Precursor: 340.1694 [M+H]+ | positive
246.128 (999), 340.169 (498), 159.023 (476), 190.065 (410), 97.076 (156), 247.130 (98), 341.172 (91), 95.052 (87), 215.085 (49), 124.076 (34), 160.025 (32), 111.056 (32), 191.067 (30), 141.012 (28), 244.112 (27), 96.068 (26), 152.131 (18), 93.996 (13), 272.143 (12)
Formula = C16H25N3O3S
Rdbe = 6
Smiles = Cc1nn(CC(C)C)c(C)c1S(=O)(=O)N(C)C(C)c1ccco1
Instrument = Bruker timsTOF Pro 2
Collision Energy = stepped 20/40/60 eV
Ccs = 176.6
